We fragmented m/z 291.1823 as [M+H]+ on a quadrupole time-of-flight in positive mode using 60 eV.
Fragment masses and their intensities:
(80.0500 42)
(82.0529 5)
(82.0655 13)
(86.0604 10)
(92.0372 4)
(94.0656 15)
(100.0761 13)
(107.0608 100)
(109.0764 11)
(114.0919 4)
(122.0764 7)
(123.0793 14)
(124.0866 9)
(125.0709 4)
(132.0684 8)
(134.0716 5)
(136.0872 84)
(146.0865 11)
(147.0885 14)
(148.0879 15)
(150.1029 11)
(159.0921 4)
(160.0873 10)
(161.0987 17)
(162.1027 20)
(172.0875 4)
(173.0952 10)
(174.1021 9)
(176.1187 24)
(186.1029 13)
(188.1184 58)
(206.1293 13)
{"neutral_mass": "290.1743", "precursor_ion": "C15H23N4O2+", "fragments": "188.1184 C11H14N3+; 136.0872 C7H10N3+; 107.0608 C6H7N2+", "diagnostic_ions": "100.0761 = methylene-morpholinium", "formula": "C15H22N4O2", "rdbe": "7", "groups": "amide, aniline nitrogen, piperidine, morpholine, pyrimidine", "smiles": "CC(=O)N1CCOC2CCN(c3ncc(C)c(C)n3)CC21"}
